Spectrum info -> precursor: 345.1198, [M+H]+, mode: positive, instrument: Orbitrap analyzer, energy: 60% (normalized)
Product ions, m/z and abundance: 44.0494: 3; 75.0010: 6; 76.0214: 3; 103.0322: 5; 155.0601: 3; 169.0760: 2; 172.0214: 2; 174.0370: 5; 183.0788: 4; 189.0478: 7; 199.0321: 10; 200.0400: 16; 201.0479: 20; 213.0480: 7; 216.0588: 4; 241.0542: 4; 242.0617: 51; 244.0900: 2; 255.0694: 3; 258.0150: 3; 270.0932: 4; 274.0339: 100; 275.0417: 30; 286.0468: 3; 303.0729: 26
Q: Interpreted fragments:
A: 303.0729 C14H15N4S2+, 275.0417 C12H11N4S2+, 274.0339 C12H10N4S2+, 242.0617 C12H10N4S+, 174.0370 C10H8NS+
Q: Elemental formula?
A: C17H20N4S2
Q: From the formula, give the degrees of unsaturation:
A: 10
Q: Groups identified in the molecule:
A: aniline nitrogen; thioether; benzene ring; thiophene
Q: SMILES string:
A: CCn1c(SC(C)C)nnc1-c1cc(-c2ccccc2)sc1N
